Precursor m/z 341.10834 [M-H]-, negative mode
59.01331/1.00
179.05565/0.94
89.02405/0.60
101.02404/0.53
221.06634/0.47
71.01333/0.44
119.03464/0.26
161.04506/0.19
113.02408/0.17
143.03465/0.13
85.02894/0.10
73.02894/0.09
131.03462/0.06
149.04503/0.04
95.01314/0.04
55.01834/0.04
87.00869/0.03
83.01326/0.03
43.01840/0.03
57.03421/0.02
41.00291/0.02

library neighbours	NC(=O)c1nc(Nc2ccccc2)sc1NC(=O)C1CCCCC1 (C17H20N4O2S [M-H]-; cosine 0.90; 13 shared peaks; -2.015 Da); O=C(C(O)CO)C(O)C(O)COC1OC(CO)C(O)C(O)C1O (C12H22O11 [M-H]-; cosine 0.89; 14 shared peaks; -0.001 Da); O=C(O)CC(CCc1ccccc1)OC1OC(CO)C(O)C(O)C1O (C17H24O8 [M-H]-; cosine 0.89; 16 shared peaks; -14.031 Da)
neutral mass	342.1162
formula	C12H22O11
fragments	221.06634 C8H13O7-, 179.05565 C6H11O6-, 161.04506 C6H9O5-, 119.03464 C4H7O4-, 101.02404 C4H5O3-, 89.02405 C3H5O3-, 71.01333 C3H3O2-, 59.01331 C2H3O2-
class	Organic oxygen compounds > Organooxygen compounds
smiles	OCC1OC(OCC2OC(O)(CO)C(O)C2O)C(O)C(O)C1O
name	6-O-alpha-D-glucopyranosyl-beta-D-fructofuranose
instrument	Orbitrap ID-X
collision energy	NCE 15/20/60 merged
